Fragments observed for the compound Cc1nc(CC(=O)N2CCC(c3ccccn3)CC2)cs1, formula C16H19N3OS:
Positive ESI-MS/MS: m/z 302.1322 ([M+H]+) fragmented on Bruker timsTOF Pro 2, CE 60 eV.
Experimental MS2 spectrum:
1) 70.9961: 29%
2) 80.0503: 3%
3) 91.0552: 6%
4) 92.0500: 3%
5) 106.0660: 8%
6) 112.0223: 77%
7) 117.0581: 64%
8) 118.0656: 41%
9) 120.0812: 7%
10) 130.0660: 38%
11) 131.0736: 46%
12) 140.0175: 8%
13) 144.0814: 12%
14) 146.0973: 100%
15) 161.1079: 13%
16) 163.1241: 4%
